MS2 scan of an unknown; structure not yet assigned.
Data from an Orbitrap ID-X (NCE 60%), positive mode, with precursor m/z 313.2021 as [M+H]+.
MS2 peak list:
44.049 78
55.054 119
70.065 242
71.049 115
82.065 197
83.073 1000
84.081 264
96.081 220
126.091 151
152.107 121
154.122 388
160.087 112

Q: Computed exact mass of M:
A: 312.1950
Q: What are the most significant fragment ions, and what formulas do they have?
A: 154.122 C9H16NO+; 84.081 C5H10N+; 83.073 C5H9N+
Q: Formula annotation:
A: C18H24N4O
Q: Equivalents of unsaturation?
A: 9
Q: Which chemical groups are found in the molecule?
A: tertiary amine, benzene ring, piperidine, pyrimidine
Q: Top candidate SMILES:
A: Cc1ccc2ncnc(NC3CCN(C4CCOC4)CC3)c2c1
Q: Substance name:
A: 6-methyl-N-[1-(oxolan-3-yl)piperidin-4-yl]quinazolin-4-amine
